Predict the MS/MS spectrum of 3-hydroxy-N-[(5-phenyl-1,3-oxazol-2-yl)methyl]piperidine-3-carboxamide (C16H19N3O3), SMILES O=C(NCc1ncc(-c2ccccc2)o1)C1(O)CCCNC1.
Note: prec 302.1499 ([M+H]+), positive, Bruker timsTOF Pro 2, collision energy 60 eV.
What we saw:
tall (> 30 %) | 103.055
medium (5–30 %) | 77.039 [C6H5+], 82.066 [C5H8N+], 100.076 [C5H10NO+], 105.034, 110.060 [C6H8NO+]
short (≤ 5 %) | 67.042 [C4H5N+], 158.060 [C10H8NO+]
